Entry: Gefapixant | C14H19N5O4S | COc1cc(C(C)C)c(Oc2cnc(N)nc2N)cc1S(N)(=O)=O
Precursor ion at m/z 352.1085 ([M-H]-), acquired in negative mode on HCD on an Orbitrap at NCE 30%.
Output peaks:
 mass/charge norm. int. %
=========================
    337.0836          100
    320.0809           60
    321.0651           17
    304.0498            7
    256.0956            6
    352.1074            5
    319.0747            4
    257.1035            2
